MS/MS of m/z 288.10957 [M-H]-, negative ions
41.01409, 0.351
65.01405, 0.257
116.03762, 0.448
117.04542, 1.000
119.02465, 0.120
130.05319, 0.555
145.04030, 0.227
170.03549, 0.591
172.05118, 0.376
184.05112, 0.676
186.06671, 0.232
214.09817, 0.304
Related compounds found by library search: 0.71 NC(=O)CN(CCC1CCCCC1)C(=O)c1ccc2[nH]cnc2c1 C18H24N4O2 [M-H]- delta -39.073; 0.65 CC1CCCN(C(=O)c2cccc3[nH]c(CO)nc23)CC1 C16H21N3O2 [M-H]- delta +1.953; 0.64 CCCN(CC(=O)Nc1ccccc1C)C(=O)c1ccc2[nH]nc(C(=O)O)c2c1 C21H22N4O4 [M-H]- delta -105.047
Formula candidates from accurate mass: C9H19F3N3O2P (+0.5 ppm), C13H23NO2S2 (-0.6 ppm), C8H16ClN9O (+0.7 ppm), C13H15N5O3 (-2.2 ppm), C10H21F2NO4S (+3.2 ppm); 12 CHNOPSFCl formulas within 5 ppm
Molecular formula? C13H15N5O3
Can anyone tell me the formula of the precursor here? C13H14N5O3-
What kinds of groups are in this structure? carboxylic acid; amide; benzene ring
Name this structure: 2-{N-propyl-1-[4-(1H-1,2,3,4-tetrazol-1-yl)phenyl]formamido}acetic acid
Structure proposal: CCCN(CC(=O)O)C(=O)c1ccc(-n2cnnn2)cc1
Instrument: Orbitrap ID-X
Which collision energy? NCE 60
